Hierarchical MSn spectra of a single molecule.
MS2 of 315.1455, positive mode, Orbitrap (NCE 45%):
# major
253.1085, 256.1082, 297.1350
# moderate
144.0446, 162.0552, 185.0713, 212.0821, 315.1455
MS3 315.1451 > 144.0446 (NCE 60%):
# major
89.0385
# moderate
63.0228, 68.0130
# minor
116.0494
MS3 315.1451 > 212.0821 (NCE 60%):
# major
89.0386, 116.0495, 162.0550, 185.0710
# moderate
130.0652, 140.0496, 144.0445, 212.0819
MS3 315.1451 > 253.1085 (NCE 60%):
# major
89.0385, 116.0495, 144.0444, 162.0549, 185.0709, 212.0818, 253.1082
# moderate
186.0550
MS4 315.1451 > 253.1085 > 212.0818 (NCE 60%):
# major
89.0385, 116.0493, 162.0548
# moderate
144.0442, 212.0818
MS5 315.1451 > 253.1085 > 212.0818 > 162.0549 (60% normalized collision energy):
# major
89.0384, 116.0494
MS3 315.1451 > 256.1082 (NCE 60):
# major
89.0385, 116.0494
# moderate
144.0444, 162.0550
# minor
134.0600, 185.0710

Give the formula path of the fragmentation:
C16H19N4O3+ -(C4H9NO2)-> C12H10N3O+
C16H19N4O3+ -(C2H6O2)-> C14H13N4O+ -(C2H3N)-> C12H10N3O+
C16H19N4O3+ -(C2H5NO)-> C14H14N3O2+
1. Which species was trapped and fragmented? [M+H]+
2. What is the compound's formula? C16H18N4O3
3. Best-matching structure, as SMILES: C1COCCN1c1nc(C)cc(Nc2ccccc2C(=O)O)n1
4. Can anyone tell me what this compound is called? 2-((6-Methyl-2-morpholin-4-ylpyrimidin-4-yl)amino)benzoic acid
